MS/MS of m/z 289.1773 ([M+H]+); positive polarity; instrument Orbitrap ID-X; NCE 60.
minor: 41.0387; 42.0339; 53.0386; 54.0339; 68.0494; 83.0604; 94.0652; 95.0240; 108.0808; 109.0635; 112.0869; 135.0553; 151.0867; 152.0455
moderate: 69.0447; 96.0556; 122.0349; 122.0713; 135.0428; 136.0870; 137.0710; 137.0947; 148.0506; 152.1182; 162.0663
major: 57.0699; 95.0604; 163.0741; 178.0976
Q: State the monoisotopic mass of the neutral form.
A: 288.1699
Q: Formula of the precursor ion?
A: C14H21N6O+
Q: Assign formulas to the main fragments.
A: 178.0976 C9H12N3O+, 163.0741 C8H9N3O+, 137.0947 C7H11N3+, 95.0604 C5H7N2+, 57.0699 C4H9+
Q: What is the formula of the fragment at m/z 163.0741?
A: C8H9N3O+
Q: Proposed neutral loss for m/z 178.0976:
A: C5H9N3
Q: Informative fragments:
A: 57.0699 = butyl cation
Q: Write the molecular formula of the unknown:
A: C14H20N6O
Q: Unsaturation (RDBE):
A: 8
Q: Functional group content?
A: urea, pyrazole, pyrimidine
Q: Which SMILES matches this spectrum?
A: N(Cc1cnn(C)c1)C(=O)Nc1cnc(C(C)(C)C)nc1
